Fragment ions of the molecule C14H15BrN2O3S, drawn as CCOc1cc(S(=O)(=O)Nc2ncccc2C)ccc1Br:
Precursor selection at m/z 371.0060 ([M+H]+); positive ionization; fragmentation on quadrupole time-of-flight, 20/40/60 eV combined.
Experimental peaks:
big peaks [over 30%]	108.069 [C6H8N2+] 371.007 [C14H16BrN2O3S+]
mid-size peaks [5 to 30%]	80.050 [C5H6N+] 81.057 91.042 [C6H5N+] 91.055 [C7H7+] 92.062 [C7H8+] 107.061 [C6H7N2+] 120.057 [C8H8O+] 142.950 [C5H4Br+] 186.939 197.071 198.976 [C8H8BrO+] 226.111 262.938 [C8H8BrO3S+]
small peaks [up to 5%]	92.026
